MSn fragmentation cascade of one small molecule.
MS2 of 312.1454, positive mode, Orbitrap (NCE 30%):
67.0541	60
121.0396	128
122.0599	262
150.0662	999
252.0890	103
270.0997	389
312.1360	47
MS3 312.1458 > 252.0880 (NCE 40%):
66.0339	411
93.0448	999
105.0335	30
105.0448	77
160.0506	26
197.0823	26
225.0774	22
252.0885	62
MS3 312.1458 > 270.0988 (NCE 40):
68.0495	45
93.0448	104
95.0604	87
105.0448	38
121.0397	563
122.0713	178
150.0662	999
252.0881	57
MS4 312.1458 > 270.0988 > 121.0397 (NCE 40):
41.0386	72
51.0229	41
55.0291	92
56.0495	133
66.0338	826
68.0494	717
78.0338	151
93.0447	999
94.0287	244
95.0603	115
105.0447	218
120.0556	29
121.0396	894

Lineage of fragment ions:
C16H18N5O2+ -(C3H8O)-> C13H10N5O+
C16H18N5O2+ -(C3H6)-> C13H12N5O2+ -(C7H7N3O)-> C6H5N2O+
Give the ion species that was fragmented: [M+H]+. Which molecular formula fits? C16H17N5O2. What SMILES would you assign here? CC(C)n1nc(-c2ccco2)cc1NC(=O)Cc1cncnc1.
